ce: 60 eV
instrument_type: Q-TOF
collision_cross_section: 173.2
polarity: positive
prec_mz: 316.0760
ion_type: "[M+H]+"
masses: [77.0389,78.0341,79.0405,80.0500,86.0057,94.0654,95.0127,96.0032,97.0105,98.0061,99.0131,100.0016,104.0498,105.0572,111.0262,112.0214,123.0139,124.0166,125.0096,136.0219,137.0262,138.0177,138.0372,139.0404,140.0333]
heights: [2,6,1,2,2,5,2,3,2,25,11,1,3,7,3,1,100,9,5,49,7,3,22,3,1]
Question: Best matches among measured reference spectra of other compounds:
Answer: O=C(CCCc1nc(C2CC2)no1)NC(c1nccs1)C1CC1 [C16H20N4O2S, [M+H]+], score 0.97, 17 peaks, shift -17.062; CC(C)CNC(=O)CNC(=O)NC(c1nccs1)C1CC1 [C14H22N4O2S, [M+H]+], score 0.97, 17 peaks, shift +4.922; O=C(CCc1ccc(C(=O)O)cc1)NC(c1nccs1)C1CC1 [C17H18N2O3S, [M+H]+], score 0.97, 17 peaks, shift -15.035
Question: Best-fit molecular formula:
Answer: C15H13N3O3S
Question: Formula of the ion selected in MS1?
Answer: C15H14N3O3S+
Question: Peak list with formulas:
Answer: 138.0372 C7H8NS+; 136.0219 C7H6NS+; 123.0139 C6H5NS+; 98.0061 C4H4NS+; 78.0341 C5H4N+
Question: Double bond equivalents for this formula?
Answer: 11
Question: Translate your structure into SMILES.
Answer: O=C(NC(c1nccs1)C1CC1)c1cc(-c2ccco2)on1
